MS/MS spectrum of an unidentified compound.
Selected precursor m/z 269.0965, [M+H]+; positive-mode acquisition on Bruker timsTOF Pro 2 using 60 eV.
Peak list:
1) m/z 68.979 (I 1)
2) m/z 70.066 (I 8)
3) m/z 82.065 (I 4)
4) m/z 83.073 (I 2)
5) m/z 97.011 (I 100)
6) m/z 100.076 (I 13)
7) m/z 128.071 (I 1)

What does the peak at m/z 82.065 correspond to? C5H8N+. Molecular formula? C12H16N2O3S. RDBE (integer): 6. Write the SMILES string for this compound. O=C(CN1CCCC1C(=O)O)NCc1cccs1.
